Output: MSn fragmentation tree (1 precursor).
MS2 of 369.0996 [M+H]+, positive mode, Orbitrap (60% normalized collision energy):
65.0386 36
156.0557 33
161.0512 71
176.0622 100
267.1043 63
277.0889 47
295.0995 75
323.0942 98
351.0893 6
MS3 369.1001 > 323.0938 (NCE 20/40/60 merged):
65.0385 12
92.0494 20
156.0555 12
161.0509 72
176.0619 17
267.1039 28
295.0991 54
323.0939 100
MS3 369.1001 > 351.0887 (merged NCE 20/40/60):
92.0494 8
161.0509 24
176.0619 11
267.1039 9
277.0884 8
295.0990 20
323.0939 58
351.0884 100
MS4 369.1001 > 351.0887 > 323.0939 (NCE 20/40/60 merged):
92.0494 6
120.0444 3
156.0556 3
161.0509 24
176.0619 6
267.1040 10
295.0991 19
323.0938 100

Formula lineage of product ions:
C18H14FN4O4+ -(CH2O2)-> C17H12FN4O2+
C18H14FN4O4+ -(H2O)-> C18H12FN4O3+ -(CO)-> C17H12FN4O2+
FORMULA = C18H13FN4O4
SMILES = O=C(O)c1ccc(Nc2nc(Nc3cccc(C(=O)O)c3)ncc2F)cc1
